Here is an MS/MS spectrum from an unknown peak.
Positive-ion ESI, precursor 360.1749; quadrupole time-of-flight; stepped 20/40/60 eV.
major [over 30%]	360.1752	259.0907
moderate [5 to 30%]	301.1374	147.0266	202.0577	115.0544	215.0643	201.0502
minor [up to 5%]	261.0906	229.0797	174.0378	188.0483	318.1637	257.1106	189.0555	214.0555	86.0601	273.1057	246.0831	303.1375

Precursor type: [M+H]+. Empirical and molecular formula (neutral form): C19H25N3O2S. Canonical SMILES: CC(=O)NC(C)CCc1ccc(-c2csc(N3CCOCC3)n2)cc1.
